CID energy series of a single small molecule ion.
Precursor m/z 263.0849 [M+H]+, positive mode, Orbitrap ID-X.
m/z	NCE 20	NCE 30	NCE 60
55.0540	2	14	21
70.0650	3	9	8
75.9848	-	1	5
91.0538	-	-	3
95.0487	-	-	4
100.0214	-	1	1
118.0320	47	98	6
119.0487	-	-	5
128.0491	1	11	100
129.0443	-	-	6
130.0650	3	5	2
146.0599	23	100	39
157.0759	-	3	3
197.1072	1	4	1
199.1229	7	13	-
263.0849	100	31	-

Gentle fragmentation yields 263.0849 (C13H15N2O2S+) as the main ion, while stronger fragmentation makes 128.0491 (C9H6N+) the main ion.
MS2 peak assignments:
128.0491 C9H6N+, 118.0320 C4H8NOS+, 55.0540 C4H7+
Write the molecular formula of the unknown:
C13H14N2O2S
Which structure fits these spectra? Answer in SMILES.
O=S(=O)(c1ccc2ccccc2n1)N1CCCC1
